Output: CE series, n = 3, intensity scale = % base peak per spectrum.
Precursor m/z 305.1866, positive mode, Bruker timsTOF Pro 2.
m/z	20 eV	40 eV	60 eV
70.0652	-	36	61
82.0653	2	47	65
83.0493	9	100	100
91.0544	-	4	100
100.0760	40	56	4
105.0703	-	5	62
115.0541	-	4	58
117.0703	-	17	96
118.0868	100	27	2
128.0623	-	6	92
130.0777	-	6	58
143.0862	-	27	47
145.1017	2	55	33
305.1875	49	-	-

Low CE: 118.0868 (C5H12NO2+) most intense. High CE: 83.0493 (C5H7O+) most intense.
Adduct	[M+H]+
Fragments	145.1017 C11H13+, 143.0862 C11H11+, 130.0777 C10H10+, 128.0623 C10H8+, 118.0868 C5H12NO2+, 117.0703 C9H9+, 115.0541 C9H7+, 105.0703 C8H9+
Formula	C17H24N2O3
Smiles	CC1(CNC(=O)NCC2(O)CCOC2)Cc2ccccc2C1
Name	1-[(3-hydroxyoxolan-3-yl)methyl]-3-[(2-methyl-2,3-dihydro-1H-inden-2-yl)methyl]urea
